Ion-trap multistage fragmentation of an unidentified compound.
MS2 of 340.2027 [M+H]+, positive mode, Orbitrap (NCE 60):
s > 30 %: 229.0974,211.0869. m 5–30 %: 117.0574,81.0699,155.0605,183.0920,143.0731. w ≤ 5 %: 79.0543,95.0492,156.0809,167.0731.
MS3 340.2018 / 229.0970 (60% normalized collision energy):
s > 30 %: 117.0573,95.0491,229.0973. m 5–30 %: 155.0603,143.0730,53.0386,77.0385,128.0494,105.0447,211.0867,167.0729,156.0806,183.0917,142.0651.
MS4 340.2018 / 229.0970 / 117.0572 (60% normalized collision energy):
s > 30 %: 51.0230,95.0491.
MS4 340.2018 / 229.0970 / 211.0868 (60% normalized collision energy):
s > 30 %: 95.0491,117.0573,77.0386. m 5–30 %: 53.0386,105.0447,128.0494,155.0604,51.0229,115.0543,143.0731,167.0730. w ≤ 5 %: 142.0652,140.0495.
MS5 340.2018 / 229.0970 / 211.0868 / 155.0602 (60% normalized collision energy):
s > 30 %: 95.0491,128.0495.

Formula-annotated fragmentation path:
C20H26N3O2+, minus C7H13N gives C13H13N2O2+, minus H2O gives C13H11N2O+, minus C3H4O gives C10H7N2+
{"formula": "C20H25N3O2", "smiles": "CN(CC1(O)CCCC1)C(=O)c1nn(-c2ccccc2)c2c1CCC2"}
